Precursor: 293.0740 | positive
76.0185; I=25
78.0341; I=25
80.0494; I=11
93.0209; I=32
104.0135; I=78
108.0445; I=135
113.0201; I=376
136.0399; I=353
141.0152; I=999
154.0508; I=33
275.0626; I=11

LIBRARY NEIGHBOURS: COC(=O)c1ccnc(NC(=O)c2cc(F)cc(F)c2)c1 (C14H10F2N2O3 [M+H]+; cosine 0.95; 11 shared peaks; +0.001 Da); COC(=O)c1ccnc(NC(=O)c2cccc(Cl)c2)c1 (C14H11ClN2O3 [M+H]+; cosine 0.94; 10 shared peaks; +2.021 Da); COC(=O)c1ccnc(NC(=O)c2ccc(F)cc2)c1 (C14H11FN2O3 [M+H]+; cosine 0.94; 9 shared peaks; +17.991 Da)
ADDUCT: [M+H]+
NEUTRAL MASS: 292.0659
CANDIDATE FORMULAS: C9H13F5N2OS (-0.5 ppm), C14H10F2N2O3 (+2.7 ppm), C19H13ClO (+4.2 ppm), C12H7F3N6 (-5.8 ppm), C8H13ClN6O4 (-6.7 ppm); 58 CHNOPSFCl formulas within 10 ppm
FORMULA: C14H10F2N2O3
FRAGMENTS: 141.0152 C7H3F2O+; 136.0399 C7H6NO2+; 113.0201 C6H3F2+; 108.0445 C6H6NO+; 104.0135 C6H2NO+; 93.0209 C5H3NO+
SMILES: COC(=O)c1ccnc(NC(=O)c2ccc(F)c(F)c2)c1
NAME: methyl 2-(3,4-difluorobenzamido)pyridine-4-carboxylate
INSTRUMENT: Bruker timsTOF Pro 2
COLLISION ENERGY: 40 eV
CCS: 163.5
